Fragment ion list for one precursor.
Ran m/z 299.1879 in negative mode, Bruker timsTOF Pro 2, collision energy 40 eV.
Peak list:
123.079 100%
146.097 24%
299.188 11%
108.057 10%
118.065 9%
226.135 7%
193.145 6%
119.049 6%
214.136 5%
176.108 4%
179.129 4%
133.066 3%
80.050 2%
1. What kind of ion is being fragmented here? [M-H]-
2. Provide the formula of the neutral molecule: C17H24N4O
3. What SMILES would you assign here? CC(C)c1nc(CN2CC(c3ccccc3)OCC2C)n[nH]1
4. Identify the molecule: 5-methyl-2-phenyl-4-{[5-(propan-2-yl)-1H-1,2,4-triazol-3-yl]methyl}morpholine
